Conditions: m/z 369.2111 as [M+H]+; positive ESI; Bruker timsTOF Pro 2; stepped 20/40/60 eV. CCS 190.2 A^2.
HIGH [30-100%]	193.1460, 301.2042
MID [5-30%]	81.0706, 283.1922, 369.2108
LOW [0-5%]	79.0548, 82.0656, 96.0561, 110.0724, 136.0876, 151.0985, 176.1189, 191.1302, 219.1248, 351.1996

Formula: C18H26F2N4O2
Smiles: O=C(C1CCC(OC(F)F)CC1)N1CCC(c2nncn2C2CC2)CC1
